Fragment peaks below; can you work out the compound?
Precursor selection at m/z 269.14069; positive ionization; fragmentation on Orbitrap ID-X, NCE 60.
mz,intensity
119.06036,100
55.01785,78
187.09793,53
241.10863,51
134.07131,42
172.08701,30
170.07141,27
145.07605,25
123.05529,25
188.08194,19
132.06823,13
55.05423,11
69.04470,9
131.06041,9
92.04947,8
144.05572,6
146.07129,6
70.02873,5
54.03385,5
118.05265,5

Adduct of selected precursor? [M+H]+. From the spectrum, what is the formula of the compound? C15H16N4O. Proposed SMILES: c1ccc2c(c1)ncn2CCc1noc(C2CCC2)n1.
